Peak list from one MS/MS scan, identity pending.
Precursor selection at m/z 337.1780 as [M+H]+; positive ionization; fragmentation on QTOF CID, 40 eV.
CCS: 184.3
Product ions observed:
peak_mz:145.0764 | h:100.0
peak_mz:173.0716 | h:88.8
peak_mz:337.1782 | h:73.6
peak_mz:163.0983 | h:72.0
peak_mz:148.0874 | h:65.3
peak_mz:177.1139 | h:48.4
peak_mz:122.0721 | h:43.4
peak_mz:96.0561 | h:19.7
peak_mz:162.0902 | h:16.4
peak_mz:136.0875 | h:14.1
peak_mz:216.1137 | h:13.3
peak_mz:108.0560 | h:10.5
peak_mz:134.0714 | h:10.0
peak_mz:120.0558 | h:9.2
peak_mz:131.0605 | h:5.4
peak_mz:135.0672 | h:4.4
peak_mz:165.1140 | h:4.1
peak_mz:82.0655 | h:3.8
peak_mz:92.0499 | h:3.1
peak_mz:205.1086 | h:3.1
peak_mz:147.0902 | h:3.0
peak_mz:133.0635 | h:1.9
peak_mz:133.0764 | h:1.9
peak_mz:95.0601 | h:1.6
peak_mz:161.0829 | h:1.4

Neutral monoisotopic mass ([M+H]+): 337.1780 - 1.0073 = 336.1707 Da
Mass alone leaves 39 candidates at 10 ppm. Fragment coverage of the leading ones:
C15H21FN6O2 -0.8 ppm, 99%
C16H25N4O2P -2.3 ppm, 99%
C18H20N6O +2.6 ppm, 99%
Rather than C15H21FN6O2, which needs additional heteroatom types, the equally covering C18H20N6O is selected (+2.6 ppm, RDBE 12).
Fragment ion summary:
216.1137 C12H14N3O+, loss of C6H7N3
177.1139 C9H13N4+, loss of C9H8N2O
173.0716 C10H9N2O+, loss of C8H12N4
163.0983 C8H11N4+, loss of C10H10N2O
148.0874 C8H10N3+, loss of C10H11N3O
145.0764 C9H9N2+, loss of C9H12N4O
136.0875 C7H10N3+, loss of C11H11N3O
122.0721 C6H8N3+, loss of C12H13N3O
96.0561 C4H6N3+, loss of C14H15N3O
Substructure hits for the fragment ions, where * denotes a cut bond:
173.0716 *C(=O)Cn1c(C)nc2ccccc21
163.0983 *N1CCN(c2ncccn2)CC1
148.0874 *CCN(CC*)c1ncccn1
145.0764 *Cn1c(C)nc2ccccc21
Final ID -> Cc1nc2ccccc2n1CC(=O)N1CCN(c2ncccn2)CC1 | C18H20N6O
